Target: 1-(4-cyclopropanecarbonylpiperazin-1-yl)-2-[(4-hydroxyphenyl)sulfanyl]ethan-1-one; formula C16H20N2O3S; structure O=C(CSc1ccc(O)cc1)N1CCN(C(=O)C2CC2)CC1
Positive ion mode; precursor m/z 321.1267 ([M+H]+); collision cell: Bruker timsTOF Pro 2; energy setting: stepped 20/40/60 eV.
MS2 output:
Mz 87.092 rel_int 0.386; Mz 95.049 rel_int 0.029; Mz 139.022 rel_int 0.156; Mz 155.119 rel_int 0.370; Mz 253.101 rel_int 1.000
Mz 321.127 rel_int 0.274
CCS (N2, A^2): 177.1
